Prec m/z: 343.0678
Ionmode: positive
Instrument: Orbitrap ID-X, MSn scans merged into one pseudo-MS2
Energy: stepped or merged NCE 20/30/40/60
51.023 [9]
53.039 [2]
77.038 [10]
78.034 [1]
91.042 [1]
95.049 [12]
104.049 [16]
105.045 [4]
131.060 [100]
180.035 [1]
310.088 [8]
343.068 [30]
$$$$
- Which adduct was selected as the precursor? [M+H]+
- Write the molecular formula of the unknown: C16H14N4OS2
- What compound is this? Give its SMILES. Cc1cc2c(=O)n(C)c(SCc3nc4ccccc4[nH]3)nc2s1
